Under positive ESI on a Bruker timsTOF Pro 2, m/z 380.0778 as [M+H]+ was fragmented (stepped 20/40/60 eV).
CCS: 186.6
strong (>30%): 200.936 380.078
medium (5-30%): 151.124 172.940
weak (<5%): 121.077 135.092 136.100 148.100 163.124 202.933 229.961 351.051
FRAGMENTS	200.936 C7H3BrFO+, 172.940 C6H3BrF+, 136.100 C8H12N2+, 135.092 C8H11N2+
FORMULA	C17H19BrFN3O
SMILES	CC(C)c1nc2c(n1C)CCN(C(=O)c1ccc(Br)cc1F)C2
NAME	5-(4-bromo-2-fluorobenzoyl)-1-methyl-2-(propan-2-yl)-1H,4H,5H,6H,7H-imidazo[4,5-c]pyridine
